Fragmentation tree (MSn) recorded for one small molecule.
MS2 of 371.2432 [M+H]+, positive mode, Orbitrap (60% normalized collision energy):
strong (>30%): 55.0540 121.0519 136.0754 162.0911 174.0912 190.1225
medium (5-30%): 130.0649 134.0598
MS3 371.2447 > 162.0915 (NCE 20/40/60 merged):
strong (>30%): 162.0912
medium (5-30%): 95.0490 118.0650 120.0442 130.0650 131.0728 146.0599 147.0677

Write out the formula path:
C21H31N4O2+ -(C11H19N3O)-> C10H12NO+
Formula: C21H30N4O2
Smiles: COc1ccccc1N1CCC(NC2CC(Cn3cccn3)CC2O)CC1
